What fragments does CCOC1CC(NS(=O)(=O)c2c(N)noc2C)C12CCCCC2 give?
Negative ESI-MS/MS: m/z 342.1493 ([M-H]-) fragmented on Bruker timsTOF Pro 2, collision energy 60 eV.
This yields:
63.963 | 119 O2S-
64.971 | 104 HO2S-
96.033 | 186 C4H4N2O-
97.041 | 1000 C4H5N2O-
111.019 | 94
123.044 | 144
161.003 | 148 C4H5N2O3S-
161.107 | 173
Collision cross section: 181.3
